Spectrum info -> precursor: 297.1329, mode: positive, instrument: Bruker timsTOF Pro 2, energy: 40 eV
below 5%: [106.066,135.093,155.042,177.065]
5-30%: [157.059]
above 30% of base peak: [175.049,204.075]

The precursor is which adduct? [M+H]+
Possible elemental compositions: C9H21FN6S2 (+1.0 ppm), C11H16F4N4O (-1.4 ppm), C14H15F3N4 (+2.5 ppm), C12H21FO7 (-5.1 ppm); 30 CHNOPSFCl formulas within 10 ppm
Which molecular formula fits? C14H15F3N4
Precursor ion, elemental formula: C14H16F3N4+
Which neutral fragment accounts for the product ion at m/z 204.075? C6H7N
Inferred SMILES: FC(F)(F)c1n[nH]c2c1CN(CCc1ccccn1)CC2
